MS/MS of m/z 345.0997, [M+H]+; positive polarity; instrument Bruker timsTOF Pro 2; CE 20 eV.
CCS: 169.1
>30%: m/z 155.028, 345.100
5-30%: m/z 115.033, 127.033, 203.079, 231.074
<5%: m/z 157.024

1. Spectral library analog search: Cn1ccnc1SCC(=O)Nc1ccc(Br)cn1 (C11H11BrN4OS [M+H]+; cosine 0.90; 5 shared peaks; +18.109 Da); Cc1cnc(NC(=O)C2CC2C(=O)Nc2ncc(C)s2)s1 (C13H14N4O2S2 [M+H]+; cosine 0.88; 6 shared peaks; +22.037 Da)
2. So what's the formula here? C14H15F3N4OS
3. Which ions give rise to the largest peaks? 231.074 C10H10F3N2O+, 203.079 C9H10F3N2+, 155.028 C6H7N2OS+, 127.033 C5H7N2S+, 115.033 C4H7N2S+
4. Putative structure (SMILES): CN(C(=O)Cn1nc(C(F)(F)F)c2c1CCCC2)c1nccs1
